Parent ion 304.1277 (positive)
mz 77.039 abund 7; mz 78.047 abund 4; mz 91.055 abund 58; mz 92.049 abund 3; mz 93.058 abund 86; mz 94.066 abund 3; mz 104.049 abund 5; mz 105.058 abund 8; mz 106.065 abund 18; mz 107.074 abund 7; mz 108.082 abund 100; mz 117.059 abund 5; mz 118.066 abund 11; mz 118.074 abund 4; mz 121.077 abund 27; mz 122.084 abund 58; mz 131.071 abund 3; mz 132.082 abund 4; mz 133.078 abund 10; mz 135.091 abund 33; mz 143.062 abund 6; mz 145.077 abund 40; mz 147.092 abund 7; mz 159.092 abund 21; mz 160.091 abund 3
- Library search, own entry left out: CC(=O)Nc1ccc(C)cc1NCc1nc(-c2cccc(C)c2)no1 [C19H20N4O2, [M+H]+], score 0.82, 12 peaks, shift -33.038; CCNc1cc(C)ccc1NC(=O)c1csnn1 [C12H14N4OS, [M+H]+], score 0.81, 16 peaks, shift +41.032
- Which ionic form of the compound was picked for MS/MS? [M+H]+
- What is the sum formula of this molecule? C13H16F3N3O2
- Fragmentation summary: 135.091 C8H11N2+; 122.084 C7H10N2+; 106.065 C7H8N+
- Do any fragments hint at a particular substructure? 77.039 = phenyl
- functional_groups: amide; aniline nitrogen; benzene ring; trifluoromethyl
- Structure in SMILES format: CC(=O)Nc1ccc(C)cc1NCC(=O)NCC(F)(F)F
- Instrument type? Bruker timsTOF Pro 2
- Energy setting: 60 eV
- Collision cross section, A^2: 167.3
